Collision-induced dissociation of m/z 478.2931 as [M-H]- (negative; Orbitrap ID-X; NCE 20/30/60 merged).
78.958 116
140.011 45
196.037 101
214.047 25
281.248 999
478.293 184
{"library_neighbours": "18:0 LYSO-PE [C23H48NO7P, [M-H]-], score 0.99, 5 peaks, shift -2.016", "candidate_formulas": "C23H46NO7P (-1.7 ppm), C31H42FNS (-3.8 ppm), C25H50ClNOS2 (-3.9 ppm); 40 CHNOPSFCl formulas within 5 ppm", "formula": "C23H46NO7P", "precursor_ion": "C23H45NO7P-", "diagnostic_ions": "281.248 = fatty acyl carboxylate 18:1; 140.011 = phosphoethanolamine; 78.958 = metaphosphate", "class": "Glycerophospholipids", "smiles": "CCCCCCCCC=CCCCCCCCC(=O)OCC(O)COP(=O)(O)OCCN", "name": "LPE 18:1"}
